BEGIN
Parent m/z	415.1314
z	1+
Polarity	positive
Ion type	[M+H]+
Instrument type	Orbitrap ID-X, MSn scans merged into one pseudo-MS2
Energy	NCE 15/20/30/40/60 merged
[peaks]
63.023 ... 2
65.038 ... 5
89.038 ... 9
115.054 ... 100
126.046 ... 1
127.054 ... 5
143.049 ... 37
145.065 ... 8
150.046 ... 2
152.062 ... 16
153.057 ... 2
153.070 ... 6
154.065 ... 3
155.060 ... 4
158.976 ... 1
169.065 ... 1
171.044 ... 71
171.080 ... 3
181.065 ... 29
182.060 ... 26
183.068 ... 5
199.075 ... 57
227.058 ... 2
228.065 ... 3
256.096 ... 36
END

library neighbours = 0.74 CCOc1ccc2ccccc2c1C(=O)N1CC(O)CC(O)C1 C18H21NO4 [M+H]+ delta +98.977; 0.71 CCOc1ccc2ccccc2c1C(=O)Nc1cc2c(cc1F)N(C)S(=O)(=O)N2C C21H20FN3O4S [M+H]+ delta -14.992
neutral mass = 414.1249
formula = C21H22N2O5S
class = Amino acids, peptides, and analogues
groups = carboxylic acid, amide, lactam, thioether, benzene ring
smiles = CCOc1ccc2ccccc2c1C(=O)NC1C(=O)N2C1SC(C)(C)C2C(=O)O
name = nafcillin
